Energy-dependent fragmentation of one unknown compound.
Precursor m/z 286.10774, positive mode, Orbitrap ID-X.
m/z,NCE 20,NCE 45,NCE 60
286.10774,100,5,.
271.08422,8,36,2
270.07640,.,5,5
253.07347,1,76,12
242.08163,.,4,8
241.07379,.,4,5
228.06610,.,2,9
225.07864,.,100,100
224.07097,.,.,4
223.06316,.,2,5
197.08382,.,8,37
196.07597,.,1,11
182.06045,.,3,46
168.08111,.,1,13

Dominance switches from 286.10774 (C16H16NO4+) to 225.07864 (C14H11NO2+) across the collision energy range.
Anyone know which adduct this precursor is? [M+H]+
Annotate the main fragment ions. 271.08422 C15H13NO4+; 253.07347 C15H11NO3+; 225.07864 C14H11NO2+; 197.08382 C13H11NO+; 196.07597 C13H10NO+
Best-fit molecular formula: C16H15NO4
Any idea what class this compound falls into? Benzoquinolines
Compound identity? 1,3-dimethoxy-2-hydroxy-10-methyl-9(10h)-acridinone
Resolved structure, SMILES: COc1cc2c(c(OC)c1O)c(=O)c1ccccc1n2C
